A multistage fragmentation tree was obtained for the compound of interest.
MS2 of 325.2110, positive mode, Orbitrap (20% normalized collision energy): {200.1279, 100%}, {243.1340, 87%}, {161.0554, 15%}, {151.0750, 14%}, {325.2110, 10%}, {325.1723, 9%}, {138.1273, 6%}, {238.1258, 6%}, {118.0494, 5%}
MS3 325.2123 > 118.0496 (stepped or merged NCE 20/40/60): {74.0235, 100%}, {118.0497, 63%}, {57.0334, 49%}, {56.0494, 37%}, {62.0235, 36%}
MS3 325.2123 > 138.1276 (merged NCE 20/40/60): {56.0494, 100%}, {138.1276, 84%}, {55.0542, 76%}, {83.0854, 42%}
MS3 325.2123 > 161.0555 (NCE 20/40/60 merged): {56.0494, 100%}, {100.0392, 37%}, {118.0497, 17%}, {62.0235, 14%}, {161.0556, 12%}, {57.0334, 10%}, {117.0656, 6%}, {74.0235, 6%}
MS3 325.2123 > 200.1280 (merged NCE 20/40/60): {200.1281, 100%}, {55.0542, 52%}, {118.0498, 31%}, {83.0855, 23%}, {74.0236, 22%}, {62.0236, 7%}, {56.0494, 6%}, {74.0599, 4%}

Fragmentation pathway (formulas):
C17H29N2O4+ -(C13H21NO)-> C4H8NO3+
C17H29N2O4+ -(C8H13NO4)-> C9H16N+
C17H29N2O4+ -(C12H20)-> C5H9N2O4+
C17H29N2O4+ -(C7H11NO)-> C10H18NO3+
1. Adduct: [M+H]+
2. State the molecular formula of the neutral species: C17H28N2O4
3. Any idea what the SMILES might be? O=C(NC1CCCCC1)OCC1CN(C2CCCCC2)C(=O)O1
